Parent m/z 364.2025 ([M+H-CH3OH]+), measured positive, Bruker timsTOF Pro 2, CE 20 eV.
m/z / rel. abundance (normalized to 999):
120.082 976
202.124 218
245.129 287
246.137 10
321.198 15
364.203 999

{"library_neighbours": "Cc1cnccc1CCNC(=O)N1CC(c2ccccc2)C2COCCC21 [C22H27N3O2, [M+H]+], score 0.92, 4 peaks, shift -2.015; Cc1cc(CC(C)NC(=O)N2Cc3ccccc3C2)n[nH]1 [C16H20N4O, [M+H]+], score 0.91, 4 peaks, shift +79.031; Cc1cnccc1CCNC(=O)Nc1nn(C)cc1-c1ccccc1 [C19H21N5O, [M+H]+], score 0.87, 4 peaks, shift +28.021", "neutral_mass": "395.2209", "candidate_formulas": "C23H29N3O3 (+1.4 ppm), C17H31F2N3O5 (-4.4 ppm), C23H32ClF2N (+5.8 ppm); 52 CHNOPSFCl formulas within 10 ppm", "formula": "C23H29N3O3", "fragments": "245.129 C14H17N2O2+; 202.124 C13H16NO+; 120.082 C8H10N+", "smiles": "COCc1ccccc1CNC(=O)NCc1ccc(C(=O)N2CCCCC2)cc1"}
